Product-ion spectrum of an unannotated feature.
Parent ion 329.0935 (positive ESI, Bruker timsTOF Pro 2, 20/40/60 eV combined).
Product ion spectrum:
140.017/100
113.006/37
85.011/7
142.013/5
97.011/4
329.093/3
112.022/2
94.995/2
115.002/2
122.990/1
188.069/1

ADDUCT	[M+H]+
FORMULA	C15H15F3N2OS
NAME	5-{[methyl({[4-(trifluoromethyl)phenyl]methyl})amino]methyl}thiophene-3-carboxamide
SMILES	CN(Cc1ccc(C(F)(F)F)cc1)Cc1cc(C(N)=O)cs1
